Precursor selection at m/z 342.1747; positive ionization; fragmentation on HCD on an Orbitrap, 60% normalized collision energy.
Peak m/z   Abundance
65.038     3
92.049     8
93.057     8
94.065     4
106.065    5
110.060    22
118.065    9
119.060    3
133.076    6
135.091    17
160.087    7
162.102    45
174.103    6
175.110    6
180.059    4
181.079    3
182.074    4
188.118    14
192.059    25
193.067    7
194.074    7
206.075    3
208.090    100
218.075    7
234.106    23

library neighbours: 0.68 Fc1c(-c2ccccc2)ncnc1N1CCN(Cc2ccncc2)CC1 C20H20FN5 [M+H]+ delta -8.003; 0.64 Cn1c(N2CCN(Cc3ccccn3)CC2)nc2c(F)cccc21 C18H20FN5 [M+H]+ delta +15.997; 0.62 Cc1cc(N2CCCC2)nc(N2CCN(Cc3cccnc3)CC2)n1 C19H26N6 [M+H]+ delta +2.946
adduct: [M+H]+
neutral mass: 341.1674
formula: C18H23N5S
precursor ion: C18H24N5S+
fragments: 208.090 C10H14N3S+; 192.059 C9H10N3S+; 162.102 C9H12N3+
smiles: CSc1nc(C2CC2)cc(N2CCN(Cc3ccccn3)CC2)n1
